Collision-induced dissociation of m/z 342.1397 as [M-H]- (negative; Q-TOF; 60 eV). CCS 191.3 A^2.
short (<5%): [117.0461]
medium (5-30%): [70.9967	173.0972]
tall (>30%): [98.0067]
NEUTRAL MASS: 343.1467
FORMULA: C17H21N5OS
FRAGMENTS: 98.0067 C4H4NS-
GROUPS: amide; pyridine; pyrazole; thiazole
SMILES: Cc1csc(CNC(=O)c2cc(C(C)C)nc3c2c(C)nn3C)n1
NAME: 1,3-dimethyl-N-[(4-methyl-1,3-thiazol-2-yl)methyl]-6-(propan-2-yl)-1H-pyrazolo[3,4-b]pyridine-4-carboxamide
